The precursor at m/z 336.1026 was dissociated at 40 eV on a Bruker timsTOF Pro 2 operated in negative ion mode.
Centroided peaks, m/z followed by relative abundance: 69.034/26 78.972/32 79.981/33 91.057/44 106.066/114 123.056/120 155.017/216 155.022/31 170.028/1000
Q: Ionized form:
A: [M-H]-
Q: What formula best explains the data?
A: C15H19N3O4S
Q: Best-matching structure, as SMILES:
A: Cc1noc(C2OCCC2CNS(=O)(=O)c2ccccc2C)n1
